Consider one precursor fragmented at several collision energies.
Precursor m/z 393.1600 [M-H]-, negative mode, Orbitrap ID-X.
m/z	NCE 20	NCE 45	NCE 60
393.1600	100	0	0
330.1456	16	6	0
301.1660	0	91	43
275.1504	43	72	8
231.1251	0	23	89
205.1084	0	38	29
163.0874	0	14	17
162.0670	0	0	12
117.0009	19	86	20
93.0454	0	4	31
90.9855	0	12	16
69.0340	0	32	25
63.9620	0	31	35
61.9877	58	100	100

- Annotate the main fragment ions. 301.1660 C16H21N4O2-; 275.1504 C14H19N4O2-; 231.1251 C12H15N4O-; 163.0874 C9H11N2O-; 162.0670 C8H8N3O-; 117.0009 C4H5O2S-; 93.0454 C5H5N2-; 90.9855 C2H3O2S-
- What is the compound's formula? C18H26N4O4S
- Can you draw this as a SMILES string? CC(C)C(=O)Nc1cc(C(=O)N2CCN(C3CCS(=O)(=O)C3)CC2)ccn1
